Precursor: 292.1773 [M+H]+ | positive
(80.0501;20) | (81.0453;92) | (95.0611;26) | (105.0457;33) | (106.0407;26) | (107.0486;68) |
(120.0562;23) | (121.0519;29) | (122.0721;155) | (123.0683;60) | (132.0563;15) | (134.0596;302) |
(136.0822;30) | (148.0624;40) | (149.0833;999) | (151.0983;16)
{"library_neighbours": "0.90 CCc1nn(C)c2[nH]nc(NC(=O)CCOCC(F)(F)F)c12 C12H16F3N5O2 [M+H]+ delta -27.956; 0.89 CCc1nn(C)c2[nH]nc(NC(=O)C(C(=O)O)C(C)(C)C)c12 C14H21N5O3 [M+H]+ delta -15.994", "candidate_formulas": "C14H21N5O2 (+1.7 ppm), C12H26N3O3P (-4.0 ppm), C13H26ClN3O2 (-4.6 ppm); 9 CHNOPSFCl formulas within 10 ppm", "formula": "C14H21N5O2", "groups": "amide, pyrazole", "smiles": "C1CCC(C(=O)Nc2n[nH]c3c2c(CC)nn3C)C(C)O1", "instrument": "Bruker timsTOF Pro 2", "collision_energy": "60 eV", "ccs": "172.3"}
